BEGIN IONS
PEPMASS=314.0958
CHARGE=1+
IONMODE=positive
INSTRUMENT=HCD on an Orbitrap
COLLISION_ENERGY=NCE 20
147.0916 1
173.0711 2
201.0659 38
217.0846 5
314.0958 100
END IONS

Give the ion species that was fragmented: [M+H]+. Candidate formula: C16H15N3O2S. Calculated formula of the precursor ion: C16H16N3O2S+. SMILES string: O=C(NCc1ccnc(-c2ccco2)c1)NCc1cccs1.
